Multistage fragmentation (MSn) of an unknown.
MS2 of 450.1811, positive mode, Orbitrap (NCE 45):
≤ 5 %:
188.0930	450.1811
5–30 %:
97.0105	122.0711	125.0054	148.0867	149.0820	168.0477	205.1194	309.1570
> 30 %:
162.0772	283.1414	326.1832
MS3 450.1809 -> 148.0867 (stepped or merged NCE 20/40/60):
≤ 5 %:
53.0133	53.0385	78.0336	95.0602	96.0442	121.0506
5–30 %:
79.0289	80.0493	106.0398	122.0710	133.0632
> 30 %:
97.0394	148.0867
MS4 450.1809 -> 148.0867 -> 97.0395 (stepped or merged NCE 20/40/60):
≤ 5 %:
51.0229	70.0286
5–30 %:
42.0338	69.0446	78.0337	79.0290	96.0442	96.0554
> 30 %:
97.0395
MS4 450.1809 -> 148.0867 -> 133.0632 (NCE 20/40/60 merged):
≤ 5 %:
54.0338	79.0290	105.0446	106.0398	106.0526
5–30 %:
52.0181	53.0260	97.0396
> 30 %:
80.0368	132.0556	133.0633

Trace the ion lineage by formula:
C21H24N9OS+ -(C13H14N6OS)-> C8H10N3+ -(CH3)-> C7H7N3+
Adduct: [M+H]+
Formula: C21H23N9OS
Smiles: O=C(Cc1cccs1)NCCn1ncc2c(N3CCN(c4ncccn4)CC3)ncnc21
